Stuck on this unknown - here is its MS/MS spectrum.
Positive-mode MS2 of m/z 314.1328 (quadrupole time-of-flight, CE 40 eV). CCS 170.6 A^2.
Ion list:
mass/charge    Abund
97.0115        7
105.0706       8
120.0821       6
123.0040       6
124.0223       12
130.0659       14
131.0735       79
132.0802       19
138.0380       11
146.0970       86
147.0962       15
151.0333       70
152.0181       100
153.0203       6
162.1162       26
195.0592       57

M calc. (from [M+H]+): 314.1328 - 1.0073 = 313.1255 Da
Mass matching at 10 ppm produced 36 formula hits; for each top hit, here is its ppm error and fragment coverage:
C14H20FN3O2S -1.6 ppm, 99%
C17H19N3OS +2.0 ppm, 99%
C14H23N3OS2 -8.7 ppm, 99%
In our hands C17H19N3OS and C14H23N3OS2 covered the product ions equally; we went with C17H19N3OS (+2.0 ppm, RDBE 10).
The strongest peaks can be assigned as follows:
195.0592 C9H11N2OS+, loss of C8H9N
162.1162 C10H14N2+, loss of C7H6NOS
152.0181 C7H6NOS+, loss of C10H14N2
151.0333 C7H7N2S+, loss of C10H13NO
146.0970 C10H12N+, loss of C7H8N2OS
131.0735 C9H9N+, loss of C8H11N2OS
130.0659 C9H8N+, loss of C8H12N2OS
124.0223 C6H6NS+, loss of C11H14N2O
105.0706 C8H9+, loss of C9H11N3OS
Fragment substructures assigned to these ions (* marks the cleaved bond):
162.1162 *N1CCN(C)c2ccccc2C1
152.0181 *C(=O)c1csc(C2CC2)n1
146.0970 *CCN(C)c1ccccc1C*
124.0223 *c1csc(C2CC2)n1
The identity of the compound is CN1CCN(C(=O)c2csc(C3CC3)n2)Cc2ccccc21, formula C17H19N3OS.
